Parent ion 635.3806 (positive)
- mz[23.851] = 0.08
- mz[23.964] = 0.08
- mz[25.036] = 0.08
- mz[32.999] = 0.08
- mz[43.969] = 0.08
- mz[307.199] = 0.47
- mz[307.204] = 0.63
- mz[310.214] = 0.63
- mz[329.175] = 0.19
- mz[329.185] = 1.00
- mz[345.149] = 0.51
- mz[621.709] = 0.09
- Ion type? [2M+Na]+
- Identify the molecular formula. C17H26N2O3
- What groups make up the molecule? amide, secondary amine, benzene ring, piperazine
- Proposed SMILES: C(CCOc1ccccc1OCC)C(=O)N1CCNCC1C
- Instrument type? Bruker timsTOF Pro 2
- Collision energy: stepped 20/40/60 eV
